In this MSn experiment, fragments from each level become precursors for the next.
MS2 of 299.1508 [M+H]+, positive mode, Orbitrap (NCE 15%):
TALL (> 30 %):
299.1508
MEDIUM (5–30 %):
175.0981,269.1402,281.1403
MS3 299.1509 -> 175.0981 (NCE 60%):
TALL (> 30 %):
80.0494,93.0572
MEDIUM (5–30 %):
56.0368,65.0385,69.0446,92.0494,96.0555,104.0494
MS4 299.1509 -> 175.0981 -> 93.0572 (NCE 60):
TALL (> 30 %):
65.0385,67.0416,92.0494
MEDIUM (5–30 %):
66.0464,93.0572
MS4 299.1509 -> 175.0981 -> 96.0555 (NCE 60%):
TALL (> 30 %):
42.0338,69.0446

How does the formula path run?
C16H19N4O2+ -(C7H8O2)-> C9H11N4+ -(C3H4N3)-> C6H7N+
C16H19N4O2+ -(C7H8O2)-> C9H11N4+ -(C5H5N)-> C4H6N3+
Q: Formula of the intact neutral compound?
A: C16H18N4O2
Q: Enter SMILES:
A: O=C(Nc1cnn(Cc2ccncc2)c1)C1CC12CCOC2
